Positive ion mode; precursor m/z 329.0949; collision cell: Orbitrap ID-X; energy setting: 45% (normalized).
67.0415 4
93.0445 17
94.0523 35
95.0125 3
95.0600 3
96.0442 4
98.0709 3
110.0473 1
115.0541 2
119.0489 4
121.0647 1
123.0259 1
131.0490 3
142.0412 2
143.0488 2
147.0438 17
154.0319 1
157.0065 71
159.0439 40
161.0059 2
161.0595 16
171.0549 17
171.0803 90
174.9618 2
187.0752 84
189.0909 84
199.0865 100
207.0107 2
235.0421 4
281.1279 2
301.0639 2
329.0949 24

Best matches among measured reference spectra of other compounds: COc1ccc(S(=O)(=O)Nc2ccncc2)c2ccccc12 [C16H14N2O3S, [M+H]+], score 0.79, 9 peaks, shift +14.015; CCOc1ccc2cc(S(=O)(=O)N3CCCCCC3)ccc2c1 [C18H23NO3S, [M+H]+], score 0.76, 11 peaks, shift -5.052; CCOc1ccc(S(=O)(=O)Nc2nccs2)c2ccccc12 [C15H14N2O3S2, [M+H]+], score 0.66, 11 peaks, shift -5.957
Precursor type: [M+H]+
Elemental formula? C17H16N2O3S
Ion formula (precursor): C17H17N2O3S+
Unsaturation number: 11
Give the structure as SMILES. CCOc1ccc2cc(S(=O)(=O)Nc3ccncc3)ccc2c1
